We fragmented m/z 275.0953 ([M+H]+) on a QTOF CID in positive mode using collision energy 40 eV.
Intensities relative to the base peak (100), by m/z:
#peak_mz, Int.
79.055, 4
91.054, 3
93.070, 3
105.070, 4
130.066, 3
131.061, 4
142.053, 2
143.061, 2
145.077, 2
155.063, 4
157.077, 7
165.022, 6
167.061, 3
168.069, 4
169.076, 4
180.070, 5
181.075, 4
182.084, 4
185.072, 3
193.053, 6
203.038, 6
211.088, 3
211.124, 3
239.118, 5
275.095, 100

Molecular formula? C15H15ClN2O. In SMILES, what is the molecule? N#Cc1ccc(N2CC3CC4CC3C2C4O)cc1Cl.
